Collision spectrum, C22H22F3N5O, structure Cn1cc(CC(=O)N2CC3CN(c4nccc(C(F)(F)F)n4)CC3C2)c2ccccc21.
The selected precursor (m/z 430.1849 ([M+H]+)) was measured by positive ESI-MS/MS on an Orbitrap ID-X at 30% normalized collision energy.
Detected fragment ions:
STRONG (over 30%): 144.0805 259.1165. MEDIUM (5 to 30%): 430.1845 172.0755.
